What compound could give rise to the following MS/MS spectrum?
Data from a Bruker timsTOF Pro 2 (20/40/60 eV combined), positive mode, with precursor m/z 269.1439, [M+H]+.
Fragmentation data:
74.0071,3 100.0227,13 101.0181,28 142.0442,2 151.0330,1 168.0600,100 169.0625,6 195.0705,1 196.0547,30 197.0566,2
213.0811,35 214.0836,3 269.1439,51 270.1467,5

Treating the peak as [M+H]+ leaves a neutral of 269.1439 - 1.0073 = 268.1366 Da.
Accurate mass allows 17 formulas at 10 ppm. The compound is C12H20N4OS (+3.1 ppm, 5 rings plus double bonds).
Diagnostic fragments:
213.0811 C8H13N4OS+, loss of butene (C4H8)
196.0547 C8H10N3OS+, loss of C4H11N
168.0600 C7H10N3S+, loss of C5H11NO
Substructure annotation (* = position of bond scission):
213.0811 *NC(=O)C(C)Nc1nc(C2CC2)ns1
196.0547 *C(=O)C(C)Nc1nc(C2CC2)ns1
168.0600 *C(C)Nc1nc(C2CC2)ns1
Hence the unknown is CC(Nc1nc(C2CC2)ns1)C(=O)NC(C)(C)C, corresponding to C12H20N4OS.
